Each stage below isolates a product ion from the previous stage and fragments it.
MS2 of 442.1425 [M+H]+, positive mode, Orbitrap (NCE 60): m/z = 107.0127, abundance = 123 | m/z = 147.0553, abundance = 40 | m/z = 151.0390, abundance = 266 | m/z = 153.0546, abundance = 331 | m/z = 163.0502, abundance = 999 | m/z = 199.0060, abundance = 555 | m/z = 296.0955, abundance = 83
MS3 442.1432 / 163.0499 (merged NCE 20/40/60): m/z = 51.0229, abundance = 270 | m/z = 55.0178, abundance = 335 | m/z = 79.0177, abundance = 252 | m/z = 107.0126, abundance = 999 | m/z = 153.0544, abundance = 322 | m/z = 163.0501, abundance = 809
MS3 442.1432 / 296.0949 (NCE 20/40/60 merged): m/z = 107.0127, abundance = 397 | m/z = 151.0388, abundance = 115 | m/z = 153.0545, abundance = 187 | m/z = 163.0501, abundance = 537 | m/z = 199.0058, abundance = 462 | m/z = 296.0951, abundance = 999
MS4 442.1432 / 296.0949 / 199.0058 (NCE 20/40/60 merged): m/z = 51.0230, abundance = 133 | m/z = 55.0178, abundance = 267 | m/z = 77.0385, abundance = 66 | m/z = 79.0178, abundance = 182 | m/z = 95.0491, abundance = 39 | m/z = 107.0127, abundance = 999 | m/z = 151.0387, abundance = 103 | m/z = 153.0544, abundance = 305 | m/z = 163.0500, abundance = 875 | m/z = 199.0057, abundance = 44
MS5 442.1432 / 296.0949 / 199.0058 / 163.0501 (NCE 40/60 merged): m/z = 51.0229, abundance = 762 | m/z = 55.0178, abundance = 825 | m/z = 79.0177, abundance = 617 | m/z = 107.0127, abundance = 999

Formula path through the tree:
C22H24N3O5S+, minus C8H6N2O gives C14H18NO4S+, minus C6H11N gives C8H7O4S+
Question: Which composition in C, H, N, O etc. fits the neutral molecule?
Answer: C22H23N3O5S
Question: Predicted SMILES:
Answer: O=c1c2ccccc2ncn1CC1CCN(S(=O)(=O)c2ccc3c(c2)OCCO3)CC1
